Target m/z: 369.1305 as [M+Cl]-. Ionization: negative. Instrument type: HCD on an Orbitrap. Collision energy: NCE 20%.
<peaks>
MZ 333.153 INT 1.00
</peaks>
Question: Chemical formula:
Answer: C17H20F2N4O
Question: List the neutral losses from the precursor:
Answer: ClH (hydrogen chloride) to 333.153
Question: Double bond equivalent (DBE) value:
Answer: 9
Question: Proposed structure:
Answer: c1cc(F)c(F)cc1NC(=O)C(C)N1CCCC(n2cccn2)C1
